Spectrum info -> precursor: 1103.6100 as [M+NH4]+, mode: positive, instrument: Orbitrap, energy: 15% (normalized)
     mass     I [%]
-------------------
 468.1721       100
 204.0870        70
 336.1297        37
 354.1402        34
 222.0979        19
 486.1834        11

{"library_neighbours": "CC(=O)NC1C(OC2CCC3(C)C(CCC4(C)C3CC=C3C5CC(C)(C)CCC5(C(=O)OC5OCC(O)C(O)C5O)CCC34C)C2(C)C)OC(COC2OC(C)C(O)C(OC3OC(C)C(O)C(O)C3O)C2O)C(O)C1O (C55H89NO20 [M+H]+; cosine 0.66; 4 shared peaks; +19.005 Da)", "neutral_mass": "1085.5771", "formula": "C54H87NO21", "fragments": "486.1834 C18H32NO14+, 468.1721 C18H30NO13+, 204.0870 C8H14NO5+", "class": "Lipids and lipid-like molecules > Prenol lipids > Terpene glycosides", "smiles": "C12(C(=O)OC3OC(CO)C(O)C(O)C3O)CCC(C)(C)CC1C1=CCC3C4(C)CCC(OC5OC(COC6OCC(O)C(O)C6OC6OCC(O)C(O)C6O)C(O)C(O)C5NC(C)=O)C(C)(C)C4CCC3(C)C1(C)CC2"}
